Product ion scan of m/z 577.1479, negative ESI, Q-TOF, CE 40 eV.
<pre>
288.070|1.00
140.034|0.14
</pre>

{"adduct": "[2M-H]-", "formula": "C15H15NO3S", "precursor_ion": "C30H29N2O6S2-", "groups": "carboxylic acid; amide; benzene ring; thiophene", "smiles": "O=C(Cc1csc2ccccc12)NC1CC(C(=O)O)C1"}
